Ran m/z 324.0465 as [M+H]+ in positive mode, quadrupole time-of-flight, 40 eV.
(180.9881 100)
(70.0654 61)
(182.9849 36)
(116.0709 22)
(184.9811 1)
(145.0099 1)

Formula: C15H14ClNO3S. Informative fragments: 70.0654 = pyrrolinium (proline/pyrrolidine immonium). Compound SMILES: O=C(O)C1CCCN1C(=O)Cc1csc2ccc(Cl)cc12. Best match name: 1-[2-(5-chloro-1-benzothiophen-3-yl)acetyl]pyrrolidine-2-carboxylic acid.
